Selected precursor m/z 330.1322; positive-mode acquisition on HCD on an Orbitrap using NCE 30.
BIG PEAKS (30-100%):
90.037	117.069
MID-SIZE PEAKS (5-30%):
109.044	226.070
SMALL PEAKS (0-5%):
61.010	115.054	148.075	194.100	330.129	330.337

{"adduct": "[M+H]+", "neutral_mass": "329.1250", "precursor_ion": "C19H21FNOS+", "fragments": "226.070 C11H13FNOS+, 117.069 C9H9+, 109.044 C7H6F+, 90.037 C3H8NS+", "diagnostic_ions": "109.044 = fluorobenzyl", "formula": "C19H20FNOS", "rdbe": "10", "groups": "amide; thioether; benzene ring; aryl fluoride", "smiles": "O=C(Cc1ccc(F)cc1)N1CCSC(c2ccccc2)CC1"}
